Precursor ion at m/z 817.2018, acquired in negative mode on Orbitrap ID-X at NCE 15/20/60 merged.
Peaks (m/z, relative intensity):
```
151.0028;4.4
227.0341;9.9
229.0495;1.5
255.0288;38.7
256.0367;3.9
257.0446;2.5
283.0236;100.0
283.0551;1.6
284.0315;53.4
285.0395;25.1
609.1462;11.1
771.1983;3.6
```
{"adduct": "[M+HCOO]-", "formula": "C33H40O21", "smiles": "O=c1c(OC2OC(CO)C(O)C(O)C2OC2OC(CO)C(O)C(O)C2O)c(-c2ccc(O)cc2)oc2cc(OC3OC(CO)C(O)C(O)C3O)cc(O)c12", "name": "Kaempferol 3-sophoroside-7-glucoside"}
